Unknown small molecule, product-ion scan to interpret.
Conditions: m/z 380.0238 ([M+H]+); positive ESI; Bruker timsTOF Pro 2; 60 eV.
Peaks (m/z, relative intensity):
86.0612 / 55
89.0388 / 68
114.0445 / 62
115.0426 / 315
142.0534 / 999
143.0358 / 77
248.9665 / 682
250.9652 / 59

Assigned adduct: [M+H]+. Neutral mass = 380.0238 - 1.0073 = 379.0165 Da.
Allowing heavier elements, C15H14BrN3O4 fits at -0.6 ppm (RDBE 10).
Interpreting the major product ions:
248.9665 C10H6BrN2O+, loss of C5H9NO3
143.0358 C6H7O4+, loss of C9H8BrN3
142.0534 C9H6N2+, loss of C6H9BrNO4
86.0612 C4H8NO+, loss of C11H7BrN2O3
Suggested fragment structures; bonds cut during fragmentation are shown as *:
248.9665 *C(=O)c1ccn(-c2cccc(Br)c2)n1
142.0534 *c1cccc(-n2ccc(*)n2)c1
86.0612 *C1CN(*)CCO1
All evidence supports C15H14BrN3O4 with the connectivity O=C(O)C1CN(C(=O)c2ccn(-c3cccc(Br)c3)n2)CCO1.
